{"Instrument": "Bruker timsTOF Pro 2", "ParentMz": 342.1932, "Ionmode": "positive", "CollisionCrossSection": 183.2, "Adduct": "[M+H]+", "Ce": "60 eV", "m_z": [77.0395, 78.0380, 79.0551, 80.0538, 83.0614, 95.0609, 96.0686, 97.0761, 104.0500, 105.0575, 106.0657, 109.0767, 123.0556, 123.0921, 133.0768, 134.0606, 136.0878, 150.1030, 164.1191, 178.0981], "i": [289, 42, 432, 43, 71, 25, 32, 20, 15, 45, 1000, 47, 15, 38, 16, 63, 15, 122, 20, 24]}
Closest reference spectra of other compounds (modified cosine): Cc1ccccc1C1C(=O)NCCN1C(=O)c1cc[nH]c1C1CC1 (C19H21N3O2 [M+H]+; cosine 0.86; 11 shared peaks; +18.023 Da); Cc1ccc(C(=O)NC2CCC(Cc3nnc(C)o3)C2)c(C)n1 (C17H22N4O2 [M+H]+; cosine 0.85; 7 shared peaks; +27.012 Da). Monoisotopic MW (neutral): 341.1852. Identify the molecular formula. C18H23N5O2. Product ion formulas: 150.1030 C8H12N3+; 106.0657 C7H8N+; 77.0395 C6H5+. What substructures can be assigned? amide, lactam, imidazole. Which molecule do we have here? 2-cyclopropyl-N-[(2R,3R)-1-methyl-2-(1-methyl-1H-imidazol-2-yl)-6-oxopiperidin-3-yl]-1H-pyrrole-3-carboxamide. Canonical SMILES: CN1C(=O)CCC(NC(=O)c2cc[nH]c2C2CC2)C1c1nccn1C.
